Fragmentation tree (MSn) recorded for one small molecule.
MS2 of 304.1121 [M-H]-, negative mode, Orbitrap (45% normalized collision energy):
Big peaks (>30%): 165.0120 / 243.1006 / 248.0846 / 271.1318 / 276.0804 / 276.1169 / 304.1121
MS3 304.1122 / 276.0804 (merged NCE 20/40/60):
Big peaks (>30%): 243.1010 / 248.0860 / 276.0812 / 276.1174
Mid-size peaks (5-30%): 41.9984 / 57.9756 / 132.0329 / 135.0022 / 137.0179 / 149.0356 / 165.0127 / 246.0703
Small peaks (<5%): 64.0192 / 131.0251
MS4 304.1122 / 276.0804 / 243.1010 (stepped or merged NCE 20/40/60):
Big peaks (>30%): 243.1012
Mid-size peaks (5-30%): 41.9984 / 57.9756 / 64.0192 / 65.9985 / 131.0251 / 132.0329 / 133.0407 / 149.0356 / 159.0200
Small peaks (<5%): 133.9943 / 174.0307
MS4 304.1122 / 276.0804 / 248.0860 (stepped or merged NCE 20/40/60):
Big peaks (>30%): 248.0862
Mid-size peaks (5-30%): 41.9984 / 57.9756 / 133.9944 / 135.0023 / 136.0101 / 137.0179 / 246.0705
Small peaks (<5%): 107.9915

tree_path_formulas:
C15H18N3O2S-, minus C2H4 gives C13H14N3O2S-, minus HS gives C13H13N3O2-
C15H18N3O2S-, minus C2H4 gives C13H14N3O2S-, minus CO gives C12H14N3OS-
1. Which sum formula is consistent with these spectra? C15H19N3O2S
2. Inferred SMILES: N(CC1(CC)CCC1)C(=O)c1cnc2c(c1)NC(=O)CS2
